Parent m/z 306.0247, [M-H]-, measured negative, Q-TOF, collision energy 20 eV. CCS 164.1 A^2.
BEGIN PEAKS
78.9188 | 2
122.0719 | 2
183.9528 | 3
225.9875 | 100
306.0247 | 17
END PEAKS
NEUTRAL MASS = 307.0320
FORMULA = C13H14BrN3O
SMILES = Brc1ccc2c(c1)CN(Cc1c[nH]cn1)CCO2
NAME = 7-bromo-4-[(1H-imidazol-4-yl)methyl]-2,3,4,5-tetrahydro-1,4-benzoxazepine
